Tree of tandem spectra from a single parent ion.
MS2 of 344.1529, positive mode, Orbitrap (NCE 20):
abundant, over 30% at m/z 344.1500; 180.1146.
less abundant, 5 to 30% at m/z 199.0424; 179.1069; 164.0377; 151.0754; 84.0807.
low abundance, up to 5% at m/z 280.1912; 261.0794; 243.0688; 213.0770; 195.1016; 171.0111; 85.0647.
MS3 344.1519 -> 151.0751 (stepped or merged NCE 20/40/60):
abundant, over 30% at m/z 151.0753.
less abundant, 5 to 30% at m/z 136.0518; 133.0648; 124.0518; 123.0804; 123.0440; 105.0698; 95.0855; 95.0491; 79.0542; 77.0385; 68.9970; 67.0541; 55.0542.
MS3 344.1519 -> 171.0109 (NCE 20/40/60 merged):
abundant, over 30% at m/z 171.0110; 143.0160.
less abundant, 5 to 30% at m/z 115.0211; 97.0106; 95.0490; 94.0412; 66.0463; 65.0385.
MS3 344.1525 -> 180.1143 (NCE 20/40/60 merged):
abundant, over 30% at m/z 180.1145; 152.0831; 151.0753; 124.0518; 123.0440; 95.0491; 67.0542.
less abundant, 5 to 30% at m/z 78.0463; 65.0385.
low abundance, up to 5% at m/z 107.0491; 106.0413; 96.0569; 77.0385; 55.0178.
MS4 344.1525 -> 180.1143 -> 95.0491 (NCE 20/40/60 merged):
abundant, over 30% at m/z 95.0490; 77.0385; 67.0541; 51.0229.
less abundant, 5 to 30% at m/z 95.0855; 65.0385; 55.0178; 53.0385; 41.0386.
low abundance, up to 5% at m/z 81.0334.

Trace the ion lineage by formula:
C16H26NO5S+ -(C7H15NO3S)-> C9H11O2+
C16H26NO5S+ -(C5H10NO3S)-> C11H16O2+
1. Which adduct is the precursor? [M+H]+
2. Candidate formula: C16H25NO5S
3. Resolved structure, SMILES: CCOc1cc(S(=O)(=O)NCC2CCCO2)c(OCC)cc1C
4. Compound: 2,5-diethoxy-4-methyl-N-[(oxolan-2-yl)methyl]benzene-1-sulfonamide
